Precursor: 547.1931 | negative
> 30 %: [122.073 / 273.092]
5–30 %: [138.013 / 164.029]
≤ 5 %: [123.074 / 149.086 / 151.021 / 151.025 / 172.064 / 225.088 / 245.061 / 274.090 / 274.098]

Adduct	[2M-H]-
Neutral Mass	274.1001
Formula	C12H14N6S
Groups	nitrile; pyrrolidine
Smiles	C1(c2n[nH]c(C)n2)CCN(c2snc(C)c2C#N)C1
Instrument	Bruker timsTOF Pro 2
Collision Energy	60 eV
Ccs	233.1
